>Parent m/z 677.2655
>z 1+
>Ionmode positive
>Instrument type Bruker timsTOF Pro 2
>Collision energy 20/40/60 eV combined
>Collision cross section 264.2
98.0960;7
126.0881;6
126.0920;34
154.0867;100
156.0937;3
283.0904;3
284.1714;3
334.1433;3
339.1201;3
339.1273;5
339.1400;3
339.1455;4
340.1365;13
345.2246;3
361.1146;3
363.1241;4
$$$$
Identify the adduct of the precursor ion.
[2M+H]+
Neutral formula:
C16H22N2O4S
double_bond_equivalents:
7
Compound:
N-[4-(ethanesulfonyl)phenyl]-2-(2-oxoazepan-1-yl)acetamide
SMILES:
CCS(=O)(=O)c1ccc(NC(=O)CN2CCCCCC2=O)cc1
